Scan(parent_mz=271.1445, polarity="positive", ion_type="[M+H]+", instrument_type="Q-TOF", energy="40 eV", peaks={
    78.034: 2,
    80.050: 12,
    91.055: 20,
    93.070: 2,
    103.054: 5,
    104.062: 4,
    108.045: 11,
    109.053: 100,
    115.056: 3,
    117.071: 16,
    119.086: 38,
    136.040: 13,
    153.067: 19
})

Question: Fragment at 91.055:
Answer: C7H7+
Question: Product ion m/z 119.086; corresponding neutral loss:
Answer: C7H8N2O2
Question: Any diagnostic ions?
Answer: 91.055 = benzyl/tropylium
Question: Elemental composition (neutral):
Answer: C16H18N2O2
Question: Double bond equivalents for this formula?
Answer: 9
Question: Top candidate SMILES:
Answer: c1cn(C)c(=O)cc1C(=O)NCCc1ccccc1C
Question: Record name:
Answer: 1-methyl-N-[2-(2-methylphenyl)ethyl]-2-oxo-1,2-dihydropyridine-4-carboxamide
